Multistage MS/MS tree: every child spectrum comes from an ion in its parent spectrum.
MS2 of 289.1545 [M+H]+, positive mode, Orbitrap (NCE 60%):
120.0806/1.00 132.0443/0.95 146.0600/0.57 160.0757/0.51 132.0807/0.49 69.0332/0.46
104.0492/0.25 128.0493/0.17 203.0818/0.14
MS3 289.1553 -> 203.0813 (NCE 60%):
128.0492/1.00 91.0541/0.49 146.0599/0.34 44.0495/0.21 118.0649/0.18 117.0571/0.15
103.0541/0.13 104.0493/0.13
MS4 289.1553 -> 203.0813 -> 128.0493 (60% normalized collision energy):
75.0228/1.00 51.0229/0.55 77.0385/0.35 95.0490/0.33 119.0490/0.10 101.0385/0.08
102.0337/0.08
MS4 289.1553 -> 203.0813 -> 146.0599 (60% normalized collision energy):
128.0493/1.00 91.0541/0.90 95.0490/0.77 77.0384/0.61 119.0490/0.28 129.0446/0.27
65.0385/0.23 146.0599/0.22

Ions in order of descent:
C16H21N2O3+ -(C5H10O)-> C11H11N2O2+ -(C2H5NO2)-> C9H6N+
C16H21N2O3+ -(C5H10O)-> C11H11N2O2+ -(C2H3NO)-> C9H8NO+
- Determine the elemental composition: C16H20N2O3
- SMILES: CC1OCCC1C(=O)Nc1ccc2c(c1)C(=O)N(C)CC2
